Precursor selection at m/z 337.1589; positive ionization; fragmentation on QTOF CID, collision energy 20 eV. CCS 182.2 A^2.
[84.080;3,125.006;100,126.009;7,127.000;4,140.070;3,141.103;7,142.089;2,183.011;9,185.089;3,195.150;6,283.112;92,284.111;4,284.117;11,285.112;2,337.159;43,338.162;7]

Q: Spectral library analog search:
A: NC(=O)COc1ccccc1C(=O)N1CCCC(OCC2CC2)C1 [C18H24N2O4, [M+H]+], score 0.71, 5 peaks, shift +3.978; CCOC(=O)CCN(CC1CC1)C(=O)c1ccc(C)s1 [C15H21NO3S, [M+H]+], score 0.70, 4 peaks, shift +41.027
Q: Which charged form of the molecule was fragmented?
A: [M+H]+
Q: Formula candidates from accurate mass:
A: C17H24N2O3S (+2.6 ppm), C11H24ClF3N4O2 (-7.0 ppm), C9H23ClF2N6O3 (+8.3 ppm); 50 CHNOPSFCl formulas within 10 ppm
Q: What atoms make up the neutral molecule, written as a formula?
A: C17H24N2O3S
Q: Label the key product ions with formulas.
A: 283.112 C13H19N2O3S+; 141.103 C7H13N2O+; 125.006 C6H5OS+
Q: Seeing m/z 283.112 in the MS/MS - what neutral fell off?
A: C4H6
Q: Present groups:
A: amide, piperidine, thiophene
Q: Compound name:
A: N-{1-[2-(cyclopropylmethoxy)acetyl]piperidin-4-yl}-5-methylthiophene-2-carboxamide
Q: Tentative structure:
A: Cc1ccc(C(=O)NC2CCN(C(=O)COCC3CC3)CC2)s1
